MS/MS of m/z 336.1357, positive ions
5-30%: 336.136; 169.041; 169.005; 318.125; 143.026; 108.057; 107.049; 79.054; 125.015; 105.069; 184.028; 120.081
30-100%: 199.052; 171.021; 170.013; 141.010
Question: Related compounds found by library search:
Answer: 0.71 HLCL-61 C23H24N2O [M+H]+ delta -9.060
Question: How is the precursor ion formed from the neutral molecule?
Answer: [M+H]+
Question: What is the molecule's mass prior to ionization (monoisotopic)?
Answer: 335.1288
Question: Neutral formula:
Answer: C18H22ClNO3
Question: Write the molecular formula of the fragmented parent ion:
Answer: C18H23ClNO3+
Question: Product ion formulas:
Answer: 199.052 C10H12ClO2+; 171.021 C8H8ClO2+; 170.013 C8H7ClO2+
Question: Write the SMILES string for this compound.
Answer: CCOc1c(CNCC(O)c2ccccc2)cc(Cl)cc1OC
Question: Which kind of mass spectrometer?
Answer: Orbitrap ID-X
Question: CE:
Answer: stepped or merged NCE 20/30/60
